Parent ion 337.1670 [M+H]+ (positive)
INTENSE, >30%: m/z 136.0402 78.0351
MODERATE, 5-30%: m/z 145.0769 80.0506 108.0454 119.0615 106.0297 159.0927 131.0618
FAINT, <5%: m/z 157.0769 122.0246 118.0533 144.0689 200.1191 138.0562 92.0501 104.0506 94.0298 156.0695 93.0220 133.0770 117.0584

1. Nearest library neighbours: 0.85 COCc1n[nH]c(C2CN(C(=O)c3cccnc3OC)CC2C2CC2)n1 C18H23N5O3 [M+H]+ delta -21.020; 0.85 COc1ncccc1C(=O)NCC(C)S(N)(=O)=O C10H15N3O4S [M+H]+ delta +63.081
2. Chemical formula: C19H20N4O2
3. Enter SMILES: COc1ncccc1C(=O)N1CCC(c2c[nH]c3ncccc23)CC1
4. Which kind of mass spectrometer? Bruker timsTOF Pro 2
5. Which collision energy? 60 eV
6. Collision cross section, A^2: 188.2
